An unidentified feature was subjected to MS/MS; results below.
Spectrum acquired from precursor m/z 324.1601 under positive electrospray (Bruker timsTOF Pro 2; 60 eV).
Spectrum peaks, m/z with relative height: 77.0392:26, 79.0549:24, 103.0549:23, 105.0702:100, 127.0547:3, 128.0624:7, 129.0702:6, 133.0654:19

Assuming [M+H]+, what neutral mass results? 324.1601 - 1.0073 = 323.1528 Da.
With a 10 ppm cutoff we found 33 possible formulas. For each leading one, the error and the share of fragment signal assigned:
C13H21N7OS 0.0 ppm, 100%
C17H22FNO4 -1.4 ppm, 100%
C20H21NO3 +2.1 ppm, 100%
Parsimony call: C20H21NO3 (+2.1 ppm, RDBE 11) beats C13H21N7OS, which covers the fragments equally but needs more heteroatom kinds.
Subformula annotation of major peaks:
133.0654 C9H9O+, loss of C11H13NO2
105.0702 C8H9+, loss of C12H13NO3
103.0549 C8H7+, loss of C12H15NO3
79.0549 C6H7+, loss of C14H15NO3
77.0392 C6H5+, loss of C14H17NO3; phenyl
Portions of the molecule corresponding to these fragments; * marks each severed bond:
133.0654 *C(=O)c1cccc(C)c1C
105.0702 *c1cccc(C)c1C
103.0549 *c1cccc(C)c1C
79.0549 *c1ccccc1
What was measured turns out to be Cc1cccc(C(=O)N2CC(C(=O)O)C(c3ccccc3)C2)c1C, i.e. C20H21NO3.
